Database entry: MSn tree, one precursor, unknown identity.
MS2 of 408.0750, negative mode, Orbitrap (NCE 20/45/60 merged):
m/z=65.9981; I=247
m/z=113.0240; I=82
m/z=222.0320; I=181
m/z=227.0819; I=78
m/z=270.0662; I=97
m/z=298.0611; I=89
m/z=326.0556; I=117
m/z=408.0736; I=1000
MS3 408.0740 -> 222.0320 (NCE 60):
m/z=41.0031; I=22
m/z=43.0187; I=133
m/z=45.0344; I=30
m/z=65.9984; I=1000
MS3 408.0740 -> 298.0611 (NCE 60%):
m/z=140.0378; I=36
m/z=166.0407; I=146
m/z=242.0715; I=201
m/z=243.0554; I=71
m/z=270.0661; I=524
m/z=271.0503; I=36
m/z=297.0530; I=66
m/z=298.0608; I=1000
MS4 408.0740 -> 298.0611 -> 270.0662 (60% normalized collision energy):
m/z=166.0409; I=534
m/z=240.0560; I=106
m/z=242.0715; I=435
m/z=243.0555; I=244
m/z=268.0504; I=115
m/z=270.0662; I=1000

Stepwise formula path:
C21H15ClN3O4- -(C10H6N2O2)-> C11H9ClNO2-
ADDUCT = [M-H]-
FORMULA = C21H16ClN3O4
NAME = Cdc7-IN-1
SMILES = CCOC(=O)c1c(Nc2ccccc2Cl)oc(C=C2C=Nc3ncccc32)c1O
